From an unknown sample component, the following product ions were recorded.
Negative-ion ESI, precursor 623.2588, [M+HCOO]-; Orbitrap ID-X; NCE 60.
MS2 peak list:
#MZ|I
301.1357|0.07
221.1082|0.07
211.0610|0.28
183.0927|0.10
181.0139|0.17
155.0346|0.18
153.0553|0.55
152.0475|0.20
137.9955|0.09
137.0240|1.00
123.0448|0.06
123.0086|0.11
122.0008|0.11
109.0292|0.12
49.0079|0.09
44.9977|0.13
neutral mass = 578.2628
precursor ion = C33H39N2O10-
formula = C32H38N2O8
groups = ester; methoxy; tertiary amine; benzene ring; indole; piperidine
smiles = COC(=O)C1C2CC3c4[nH]c5ccccc5c4CCN3CC2CC(OC(=O)c2cc(OC)c(OC)c(OC)c2)C1OC
name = Deserpidine
